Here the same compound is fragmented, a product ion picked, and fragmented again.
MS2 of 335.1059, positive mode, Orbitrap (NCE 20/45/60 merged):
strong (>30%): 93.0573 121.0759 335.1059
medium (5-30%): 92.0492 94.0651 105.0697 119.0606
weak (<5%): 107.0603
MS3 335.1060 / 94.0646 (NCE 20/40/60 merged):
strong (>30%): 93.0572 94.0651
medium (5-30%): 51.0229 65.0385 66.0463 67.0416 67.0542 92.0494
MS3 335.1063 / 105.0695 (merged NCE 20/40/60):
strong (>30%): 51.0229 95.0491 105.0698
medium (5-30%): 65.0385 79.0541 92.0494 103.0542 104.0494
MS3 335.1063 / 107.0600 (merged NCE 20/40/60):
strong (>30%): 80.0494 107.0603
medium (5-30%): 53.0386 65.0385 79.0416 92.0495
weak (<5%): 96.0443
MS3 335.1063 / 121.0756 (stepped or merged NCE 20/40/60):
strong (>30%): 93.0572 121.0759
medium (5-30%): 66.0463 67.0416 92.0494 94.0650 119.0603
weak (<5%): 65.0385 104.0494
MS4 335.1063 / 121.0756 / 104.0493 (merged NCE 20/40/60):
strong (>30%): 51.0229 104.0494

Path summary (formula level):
C16H19N2O4S+, minus C10H11NO4S gives C6H8N+
C16H19N2O4S+, minus C8H10N2O4S gives C8H9+
C16H19N2O4S+, minus C10H12O4S gives C6H7N2+
C16H19N2O4S+, minus C9H10O4S gives C7H9N2+, minus H3N gives C7H6N+
Name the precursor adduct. [M+H]+. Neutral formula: C16H18N2O4S. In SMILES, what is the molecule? CCc1ccccc1S(=O)(=O)N(CC(=O)O)Cc1cccnc1.
